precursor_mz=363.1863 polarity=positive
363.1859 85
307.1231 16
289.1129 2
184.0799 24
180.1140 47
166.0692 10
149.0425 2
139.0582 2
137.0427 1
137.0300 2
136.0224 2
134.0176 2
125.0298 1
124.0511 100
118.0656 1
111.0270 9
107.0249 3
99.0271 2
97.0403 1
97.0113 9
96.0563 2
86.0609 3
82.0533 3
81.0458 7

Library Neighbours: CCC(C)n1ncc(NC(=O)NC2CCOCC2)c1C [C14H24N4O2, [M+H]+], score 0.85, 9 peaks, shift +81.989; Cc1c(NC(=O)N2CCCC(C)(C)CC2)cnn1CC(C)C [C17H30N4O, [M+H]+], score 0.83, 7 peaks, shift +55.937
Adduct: [M+H]+
Neutral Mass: 362.1776
Candidate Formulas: C19H32Cl2O2 (+3.0 ppm), C18H26N4O2S (+3.8 ppm), C20H24F2N2O2 (-4.3 ppm), C20H27ClN2O2 (+8.1 ppm); 59 CHNOPSFCl formulas within 10 ppm
Formula: C18H26N4O2S
Precursor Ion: C18H27N4O2S+
Smiles: CCC(C)n1ncc(NC(=O)N2CC(C)OC(c3ccsc3)C2)c1C
Name: N-[1-(butan-2-yl)-5-methyl-1H-pyrazol-4-yl]-2-methyl-6-(thiophen-3-yl)morpholine-4-carboxamide
Instrument: Bruker timsTOF Pro 2
Collision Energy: 20/40/60 eV combined
